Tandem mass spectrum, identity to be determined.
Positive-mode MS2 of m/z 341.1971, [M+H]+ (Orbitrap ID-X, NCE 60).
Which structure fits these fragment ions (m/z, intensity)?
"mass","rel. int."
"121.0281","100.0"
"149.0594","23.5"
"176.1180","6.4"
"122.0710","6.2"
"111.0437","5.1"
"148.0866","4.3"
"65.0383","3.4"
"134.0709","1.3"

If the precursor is [M+H]+, then M = 341.1971 - 1.0073 = 340.1898 Da.
Formula: C19H24N4O2, -0.3 ppm, RDBE 10 (one of 18 candidates at 5 ppm).
Candidate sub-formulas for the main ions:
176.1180 C10H14N3+, loss of C9H11NO2
149.0594 C9H9O2+, loss of C10H16N4
148.0866 C8H10N3+, loss of C11H15NO2
122.0710 C6H8N3+, loss of C13H17NO2
121.0281 C7H5O2+, loss of C12H20N4
The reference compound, CCOc1ccc(C(=O)NC2CCCN(c3ccc(C)nn3)C2)cc1, has the formula C19H24N4O2.
